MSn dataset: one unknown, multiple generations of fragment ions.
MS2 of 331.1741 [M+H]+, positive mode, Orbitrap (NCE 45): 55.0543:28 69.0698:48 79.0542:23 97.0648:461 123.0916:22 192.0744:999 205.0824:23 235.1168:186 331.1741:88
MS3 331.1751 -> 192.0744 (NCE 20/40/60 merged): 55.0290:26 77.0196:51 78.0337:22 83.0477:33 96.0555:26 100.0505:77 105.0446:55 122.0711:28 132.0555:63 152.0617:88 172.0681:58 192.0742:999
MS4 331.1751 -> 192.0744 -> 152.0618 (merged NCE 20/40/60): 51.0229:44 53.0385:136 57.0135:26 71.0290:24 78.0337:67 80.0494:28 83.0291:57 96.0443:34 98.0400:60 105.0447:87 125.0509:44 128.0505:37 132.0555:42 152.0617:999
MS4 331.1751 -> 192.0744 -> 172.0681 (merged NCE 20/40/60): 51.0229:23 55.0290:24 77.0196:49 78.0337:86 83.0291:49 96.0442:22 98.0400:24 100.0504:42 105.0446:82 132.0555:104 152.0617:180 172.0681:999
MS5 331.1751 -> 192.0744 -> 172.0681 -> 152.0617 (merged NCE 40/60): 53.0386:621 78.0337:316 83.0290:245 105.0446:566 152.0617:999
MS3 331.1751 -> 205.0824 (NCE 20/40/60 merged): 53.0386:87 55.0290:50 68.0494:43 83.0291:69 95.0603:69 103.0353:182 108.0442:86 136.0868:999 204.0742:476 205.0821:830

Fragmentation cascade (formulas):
C15H22F3N4O+ -(C8H13NO)-> C7H9F3N3+ -(F2H2)-> C7H7FN3+
C15H22F3N4O+ -(C8H13NO)-> C7H9F3N3+ -(FH)-> C7H8F2N3+ -(FH)-> C7H7FN3+
From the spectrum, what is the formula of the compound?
C15H21F3N4O
Report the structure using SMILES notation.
CN(Cc1nnc2n1CC(C(F)(F)F)CC2)C(=O)C1CC1(C)C
